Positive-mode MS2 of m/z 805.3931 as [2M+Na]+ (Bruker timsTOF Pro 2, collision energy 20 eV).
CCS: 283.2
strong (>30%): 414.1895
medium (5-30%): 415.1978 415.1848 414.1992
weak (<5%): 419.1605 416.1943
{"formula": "C22H25N5O2"}
